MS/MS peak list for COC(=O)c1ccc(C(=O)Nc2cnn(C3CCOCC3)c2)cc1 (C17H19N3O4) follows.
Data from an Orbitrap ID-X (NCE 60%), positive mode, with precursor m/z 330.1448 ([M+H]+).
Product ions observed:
s (> 30 %) | 163.038,67.054
m (5–30 %) | 55.054,57.070,43.018,214.061,135.044,230.068
